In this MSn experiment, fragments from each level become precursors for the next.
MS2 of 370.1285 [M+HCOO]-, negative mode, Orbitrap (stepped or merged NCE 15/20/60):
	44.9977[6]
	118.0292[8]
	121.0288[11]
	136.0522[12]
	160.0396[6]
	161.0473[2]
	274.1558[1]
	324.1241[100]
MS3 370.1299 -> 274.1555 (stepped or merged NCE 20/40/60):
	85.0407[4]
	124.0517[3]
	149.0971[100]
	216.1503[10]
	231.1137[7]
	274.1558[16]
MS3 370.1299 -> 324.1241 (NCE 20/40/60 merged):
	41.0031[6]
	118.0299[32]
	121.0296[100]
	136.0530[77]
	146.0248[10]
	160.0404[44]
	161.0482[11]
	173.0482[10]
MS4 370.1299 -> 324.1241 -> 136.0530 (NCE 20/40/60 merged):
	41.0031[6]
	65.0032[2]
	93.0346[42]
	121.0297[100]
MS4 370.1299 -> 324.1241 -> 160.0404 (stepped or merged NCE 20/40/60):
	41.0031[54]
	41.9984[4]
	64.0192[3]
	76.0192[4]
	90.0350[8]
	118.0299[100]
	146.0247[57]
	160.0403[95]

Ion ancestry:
C20H20NO6- -(CH2O2)-> C19H18NO4- -(C11H10NO2)-> C8H8O2-
C20H20NO6- -(CH2O2)-> C19H18NO4- -(C10H12O2)-> C9H6NO2-
Formula	C19H19NO4
Smiles	COc1ccc(CCNc2cc(=O)oc3ccccc23)cc1OC
Name	4-{[2-(3,4-dimethoxyphenyl)ethyl]amino}-2H-chromen-2-one
